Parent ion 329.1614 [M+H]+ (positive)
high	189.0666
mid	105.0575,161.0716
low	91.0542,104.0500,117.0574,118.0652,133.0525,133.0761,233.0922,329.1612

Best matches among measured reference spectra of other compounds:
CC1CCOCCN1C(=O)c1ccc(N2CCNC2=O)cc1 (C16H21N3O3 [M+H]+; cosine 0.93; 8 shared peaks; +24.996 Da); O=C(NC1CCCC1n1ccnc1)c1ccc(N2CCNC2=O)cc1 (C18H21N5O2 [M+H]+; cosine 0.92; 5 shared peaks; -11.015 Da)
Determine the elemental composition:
C17H20N4O3
Groups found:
ester, urea, benzene ring, pyrazole
Structure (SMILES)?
c1(C)cc(C)nn1CCOC(=O)c1ccc(N2CCNC2=O)cc1
Known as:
2-(3,5-dimethyl-1H-pyrazol-1-yl)ethyl 4-(2-oxoimidazolidin-1-yl)benzoate
MS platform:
Bruker timsTOF Pro 2
CE:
stepped 20/40/60 eV
CCS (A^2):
184.1
